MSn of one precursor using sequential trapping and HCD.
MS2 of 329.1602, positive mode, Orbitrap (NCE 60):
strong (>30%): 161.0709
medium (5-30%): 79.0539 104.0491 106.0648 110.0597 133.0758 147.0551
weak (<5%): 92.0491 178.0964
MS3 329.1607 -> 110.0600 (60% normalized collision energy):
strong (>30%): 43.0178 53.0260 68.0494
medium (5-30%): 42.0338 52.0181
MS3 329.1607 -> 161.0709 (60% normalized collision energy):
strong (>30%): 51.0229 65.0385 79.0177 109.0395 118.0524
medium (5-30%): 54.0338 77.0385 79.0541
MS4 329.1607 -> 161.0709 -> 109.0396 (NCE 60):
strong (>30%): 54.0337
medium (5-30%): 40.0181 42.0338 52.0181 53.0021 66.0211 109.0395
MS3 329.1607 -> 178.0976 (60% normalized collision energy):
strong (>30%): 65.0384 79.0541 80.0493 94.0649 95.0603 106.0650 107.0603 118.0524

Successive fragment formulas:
C17H21N4O3+ -(C11H13N3O2)-> C6H8NO+
C17H21N4O3+ -(C8H12N2O2)-> C9H9N2O+ -(C4H4)-> C5H5N2O+
C17H21N4O3+ -(C8H9NO2)-> C9H12N3O+
How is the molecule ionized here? [M+H]+
What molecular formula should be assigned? C17H20N4O3
Structure, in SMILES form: c1(CCC(=O)NCc2ccc(-c3ccnn3C)o2)c(C)noc1C
